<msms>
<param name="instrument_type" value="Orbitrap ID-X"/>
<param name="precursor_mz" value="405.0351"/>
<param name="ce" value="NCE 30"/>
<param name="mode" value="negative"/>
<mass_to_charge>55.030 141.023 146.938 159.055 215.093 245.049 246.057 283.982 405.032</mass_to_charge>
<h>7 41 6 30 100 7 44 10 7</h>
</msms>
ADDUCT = [M-H]-
NEUTRAL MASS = 406.0422
FORMULA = C18H16Cl2N4OS
PRECURSOR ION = C18H15Cl2N4OS-
FRAGMENTS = 283.982 C11H8Cl2N3S-, 215.093 C11H11N4O-
SMILES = Cn1c(CNC(=O)c2ccccc2)nnc1SCc1ccc(Cl)c(Cl)c1
